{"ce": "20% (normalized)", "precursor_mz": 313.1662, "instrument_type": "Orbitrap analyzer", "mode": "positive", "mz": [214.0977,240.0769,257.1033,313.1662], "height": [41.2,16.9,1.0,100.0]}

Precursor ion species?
[M+H]+
Give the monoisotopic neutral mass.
312.1586
What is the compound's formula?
C17H20N4O2
m/z 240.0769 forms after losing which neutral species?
C4H11N
Molecular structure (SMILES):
CCC(C)NC(=O)c1cc2c(=O)n3cccc(C)c3nc2n1C
